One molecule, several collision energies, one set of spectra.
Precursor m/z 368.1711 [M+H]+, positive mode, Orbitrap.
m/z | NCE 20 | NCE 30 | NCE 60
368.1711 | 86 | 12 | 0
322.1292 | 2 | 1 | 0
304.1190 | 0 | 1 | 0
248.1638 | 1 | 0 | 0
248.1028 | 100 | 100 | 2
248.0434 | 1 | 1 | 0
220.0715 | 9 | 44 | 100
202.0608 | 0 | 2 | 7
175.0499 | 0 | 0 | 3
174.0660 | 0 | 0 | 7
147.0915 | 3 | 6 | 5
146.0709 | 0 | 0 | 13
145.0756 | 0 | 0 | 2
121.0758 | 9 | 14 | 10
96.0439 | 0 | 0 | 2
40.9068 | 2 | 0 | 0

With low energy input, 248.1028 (C12H14N3O3+) is the prominent product ion; with high energy input, 220.0715 (C10H10N3O3+) is.
What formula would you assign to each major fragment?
248.1028 C12H14N3O3+; 220.0715 C10H10N3O3+; 146.0709 C8H8N3+; 121.0758 C7H9N2+
Identify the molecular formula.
C19H21N5O3
Name:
ETHYL 6-METHYL-4-[4-(PYRIDIN-2-YL)PIPERAZIN-1-YL]FURO[2,3-D]PYRIMIDINE-5-CARBOXYLATE
In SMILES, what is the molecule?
CCOC(=O)c1c(C)oc2ncnc(N3CCN(c4ccccn4)CC3)c12
